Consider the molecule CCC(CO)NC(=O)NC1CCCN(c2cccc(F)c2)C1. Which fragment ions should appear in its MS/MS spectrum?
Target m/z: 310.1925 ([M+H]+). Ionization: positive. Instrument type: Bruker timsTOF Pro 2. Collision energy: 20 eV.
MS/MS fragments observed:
>30%: 178.103,195.130,221.109,310.193
5-30%: 90.092
